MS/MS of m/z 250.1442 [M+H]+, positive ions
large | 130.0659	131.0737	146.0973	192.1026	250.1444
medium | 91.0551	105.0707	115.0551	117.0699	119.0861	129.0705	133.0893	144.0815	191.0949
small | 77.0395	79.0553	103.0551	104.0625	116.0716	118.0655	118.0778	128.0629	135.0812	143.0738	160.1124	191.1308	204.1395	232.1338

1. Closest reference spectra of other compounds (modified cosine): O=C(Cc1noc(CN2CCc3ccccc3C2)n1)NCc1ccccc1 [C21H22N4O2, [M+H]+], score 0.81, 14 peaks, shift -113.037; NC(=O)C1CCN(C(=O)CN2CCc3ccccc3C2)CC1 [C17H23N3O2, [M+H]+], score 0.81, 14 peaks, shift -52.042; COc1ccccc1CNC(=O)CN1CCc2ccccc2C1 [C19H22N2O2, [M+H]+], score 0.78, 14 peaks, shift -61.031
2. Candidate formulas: C7H19N7OS (-1.0 ppm), C14H19NO3 (+1.7 ppm), C8H20N5O2P (+5.9 ppm), C12H16FN5 (-8.2 ppm); 8 CHNOPSFCl formulas within 10 ppm
3. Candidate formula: C14H19NO3
4. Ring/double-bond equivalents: 6
5. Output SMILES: c1(C)ccccc1C1CN(CC(=O)O)C(C)CO1
6. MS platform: Bruker timsTOF Pro 2
7. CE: 20/40/60 eV combined
8. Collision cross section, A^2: 158.8
